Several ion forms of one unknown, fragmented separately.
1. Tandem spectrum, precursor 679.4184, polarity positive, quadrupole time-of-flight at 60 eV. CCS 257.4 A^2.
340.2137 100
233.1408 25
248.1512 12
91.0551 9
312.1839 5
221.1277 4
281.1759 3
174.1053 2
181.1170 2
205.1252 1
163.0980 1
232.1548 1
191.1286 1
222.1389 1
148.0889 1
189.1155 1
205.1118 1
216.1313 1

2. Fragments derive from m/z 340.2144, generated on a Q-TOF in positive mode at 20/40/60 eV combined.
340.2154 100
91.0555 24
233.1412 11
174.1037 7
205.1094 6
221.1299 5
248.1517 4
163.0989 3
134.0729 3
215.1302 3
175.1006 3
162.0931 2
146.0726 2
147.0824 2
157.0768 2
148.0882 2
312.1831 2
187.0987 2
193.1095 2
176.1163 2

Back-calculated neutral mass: 339.2056 from 679.4184 as [2M+H]+, 339.2071 from 340.2144 as [M+H]+.
Question: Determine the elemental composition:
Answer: C19H25N5O
Question: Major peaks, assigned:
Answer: from the [M+H]+ precursor, 248.1517 C12H18N5O+, 233.1412 C12H17N4O+, 205.1094 C10H13N4O+, 174.1037 C10H12N3+, 91.0555 C7H7+
Question: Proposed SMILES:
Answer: CNC(=O)c1nc(C)c(C)c(N2CCC(NCc3ccccc3)C2)n1
